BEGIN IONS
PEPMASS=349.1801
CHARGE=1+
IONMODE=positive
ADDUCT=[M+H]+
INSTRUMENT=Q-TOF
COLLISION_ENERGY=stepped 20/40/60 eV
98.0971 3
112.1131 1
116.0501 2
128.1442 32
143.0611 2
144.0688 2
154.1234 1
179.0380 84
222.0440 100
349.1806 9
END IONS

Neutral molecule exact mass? 348.1717. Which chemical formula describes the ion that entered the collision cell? C18H26ClN4O+. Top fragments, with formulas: 222.0440 C10H9ClN3O+, 179.0380 C9H8ClN2+, 128.1442 C8H18N+, 98.0971 C6H12N+. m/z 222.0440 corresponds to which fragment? C10H9ClN3O+. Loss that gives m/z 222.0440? C8H17N. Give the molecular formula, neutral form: C18H25ClN4O. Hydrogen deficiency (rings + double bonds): 8. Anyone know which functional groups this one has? urea, benzene ring, piperidine, imidazole, aryl chloride. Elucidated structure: C(=O)(NCc1nc2cccc(Cl)c2n1C)N1CCC(C)C(C)(C)C1. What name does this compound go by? N-[(7-chloro-1-methyl-1H-1,3-benzodiazol-2-yl)methyl]-3,3,4-trimethylpiperidine-1-carboxamide.
